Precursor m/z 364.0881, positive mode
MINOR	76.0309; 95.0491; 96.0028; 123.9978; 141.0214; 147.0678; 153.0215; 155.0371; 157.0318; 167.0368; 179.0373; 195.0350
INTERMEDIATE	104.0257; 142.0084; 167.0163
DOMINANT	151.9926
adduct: [M+H]+
formula: C17H18ClN3O2S
precursor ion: C17H19ClN3O2S+
fragments: 167.0163 C8H7O2S+; 96.0028 C5H4S+
groups: amide, benzene ring, pyridine, piperazine, aryl chloride
smiles: C[S+]([O-])c1cccc(C(=O)N2CCN(c3ccc(Cl)cn3)CC2)c1
instrument: Orbitrap ID-X
collision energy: 60% (normalized)
